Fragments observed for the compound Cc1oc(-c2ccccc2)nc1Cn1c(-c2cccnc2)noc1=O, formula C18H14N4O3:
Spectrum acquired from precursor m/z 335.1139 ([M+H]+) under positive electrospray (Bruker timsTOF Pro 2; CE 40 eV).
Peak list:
# small peaks (<5%)
120.0563 [C6H6N3+]
# mid-size peaks (5-30%)
164.0462 [C7H6N3O2+]
# big peaks (>30%)
104.0498, 172.0766 [C11H10NO+]
Ion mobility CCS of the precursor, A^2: 177.3
